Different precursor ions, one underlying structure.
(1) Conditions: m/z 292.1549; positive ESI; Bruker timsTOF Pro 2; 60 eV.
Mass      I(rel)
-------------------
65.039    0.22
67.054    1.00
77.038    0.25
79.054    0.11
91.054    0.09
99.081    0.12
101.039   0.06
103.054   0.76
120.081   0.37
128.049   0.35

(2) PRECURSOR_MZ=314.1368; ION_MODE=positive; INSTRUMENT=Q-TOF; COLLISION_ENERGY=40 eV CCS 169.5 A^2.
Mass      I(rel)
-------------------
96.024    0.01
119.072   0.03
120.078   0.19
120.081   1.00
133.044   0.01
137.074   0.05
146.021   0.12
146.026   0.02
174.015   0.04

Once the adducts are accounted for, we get 291.1476 from 292.1549 as [M+H]+, 291.1476 from 314.1368 as [M+Na]+.
Formula: C16H21NO4
Fragments: from the [M+H]+ precursor, 128.049 C9H6N+, 120.081 C8H10N+, 103.054 C8H7+, 77.038 C6H5+, 67.054 C5H7+
Smiles: COCC1(C(=O)NC(Cc2ccccc2)C(=O)O)CCC1
Name: 2-{[1-(methoxymethyl)cyclobutyl]formamido}-3-phenylpropanoic acid
